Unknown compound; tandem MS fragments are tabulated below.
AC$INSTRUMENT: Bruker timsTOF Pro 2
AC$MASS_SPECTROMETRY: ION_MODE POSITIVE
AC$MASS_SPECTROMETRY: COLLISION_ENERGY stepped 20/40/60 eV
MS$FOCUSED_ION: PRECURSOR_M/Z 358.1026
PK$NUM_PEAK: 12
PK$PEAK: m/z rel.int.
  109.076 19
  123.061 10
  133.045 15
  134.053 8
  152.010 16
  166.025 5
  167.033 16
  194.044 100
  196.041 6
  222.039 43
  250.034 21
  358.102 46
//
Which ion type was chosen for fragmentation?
[M+H]+
Best-fit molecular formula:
C18H16FN3O2S
Compound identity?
2-[4-(4-fluorophenyl)-5-methyl-2-oxo-2,3-dihydro-1,3-thiazol-3-yl]-N-(3-methylpyridin-2-yl)acetamide
Translate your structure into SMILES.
Cc1cccnc1NC(=O)Cn1c(-c2ccc(F)cc2)c(C)sc1=O
